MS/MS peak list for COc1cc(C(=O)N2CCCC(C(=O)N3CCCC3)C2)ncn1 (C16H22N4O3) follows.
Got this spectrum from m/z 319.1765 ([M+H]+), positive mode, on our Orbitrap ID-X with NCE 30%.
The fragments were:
{72.081, 306} <C4H10N+>, {109.040, 72} <C5H5N2O+>, {155.045, 266}, {166.084, 340}, {248.103, 999} <C12H14N3O3+>, {319.176, 468} <C16H23N4O3+>
